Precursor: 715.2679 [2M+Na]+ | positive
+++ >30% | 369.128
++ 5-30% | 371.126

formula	C15H26N2O3S2
instrument	Bruker timsTOF Pro 2
collision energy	20 eV
ccs	260.2
